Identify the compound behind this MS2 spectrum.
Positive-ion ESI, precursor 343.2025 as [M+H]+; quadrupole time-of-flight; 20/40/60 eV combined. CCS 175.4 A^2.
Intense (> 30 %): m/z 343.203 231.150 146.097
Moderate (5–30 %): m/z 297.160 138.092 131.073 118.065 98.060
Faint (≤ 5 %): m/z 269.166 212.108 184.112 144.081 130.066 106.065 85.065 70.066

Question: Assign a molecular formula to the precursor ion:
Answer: C20H27N2O3+
Question: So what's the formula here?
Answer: C20H26N2O3
Question: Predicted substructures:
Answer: amide, lactam, benzene ring
Question: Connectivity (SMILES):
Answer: CCOC1CC1C(=O)N1CC(CCN2CCCC2=O)c2ccccc21
